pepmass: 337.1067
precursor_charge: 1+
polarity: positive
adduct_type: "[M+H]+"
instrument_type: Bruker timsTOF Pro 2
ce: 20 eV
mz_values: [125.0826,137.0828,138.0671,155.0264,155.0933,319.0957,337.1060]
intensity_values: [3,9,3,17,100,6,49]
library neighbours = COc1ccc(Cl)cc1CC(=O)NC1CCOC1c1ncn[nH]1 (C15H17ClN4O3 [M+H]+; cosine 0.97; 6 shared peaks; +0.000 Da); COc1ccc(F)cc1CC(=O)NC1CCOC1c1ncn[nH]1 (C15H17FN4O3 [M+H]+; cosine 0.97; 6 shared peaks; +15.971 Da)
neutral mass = 336.0989
formula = C15H17ClN4O3
smiles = COc1cccc(Cl)c1CC(=O)NC1CCOC1c1ncn[nH]1
name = 2-(2-chloro-6-methoxyphenyl)-N-[(2R,3S)-2-(1H-1,2,4-triazol-5-yl)oxolan-3-yl]acetamide
